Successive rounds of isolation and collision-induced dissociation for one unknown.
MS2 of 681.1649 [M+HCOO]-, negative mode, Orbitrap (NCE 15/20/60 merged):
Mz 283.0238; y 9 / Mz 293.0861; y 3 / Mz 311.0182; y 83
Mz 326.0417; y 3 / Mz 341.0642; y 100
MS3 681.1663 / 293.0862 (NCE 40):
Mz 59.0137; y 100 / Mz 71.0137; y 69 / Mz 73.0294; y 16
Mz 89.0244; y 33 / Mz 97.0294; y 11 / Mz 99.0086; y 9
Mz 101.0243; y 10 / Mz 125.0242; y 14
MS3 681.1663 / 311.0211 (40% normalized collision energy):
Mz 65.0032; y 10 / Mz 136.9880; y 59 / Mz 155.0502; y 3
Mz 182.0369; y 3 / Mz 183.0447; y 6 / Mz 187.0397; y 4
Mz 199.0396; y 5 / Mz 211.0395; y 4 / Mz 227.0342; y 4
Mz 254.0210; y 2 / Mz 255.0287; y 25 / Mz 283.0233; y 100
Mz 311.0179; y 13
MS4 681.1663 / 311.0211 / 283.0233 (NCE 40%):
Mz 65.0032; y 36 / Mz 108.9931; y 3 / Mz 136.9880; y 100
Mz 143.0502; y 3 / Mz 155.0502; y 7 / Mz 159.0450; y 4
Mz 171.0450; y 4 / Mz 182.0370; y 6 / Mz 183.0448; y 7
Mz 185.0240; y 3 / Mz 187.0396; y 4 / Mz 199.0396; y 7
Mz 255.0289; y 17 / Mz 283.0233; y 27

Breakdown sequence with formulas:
C30H33O18-, minus C19H16O9 gives C11H17O9-
Question: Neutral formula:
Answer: C29H32O16
Question: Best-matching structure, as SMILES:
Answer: COc1c(OC2OC(COC3OCC(O)(CO)C3O)C(O)C(O)C2O)cc2occ(-c3ccc4c(c3)OCO4)c(=O)c2c1OC
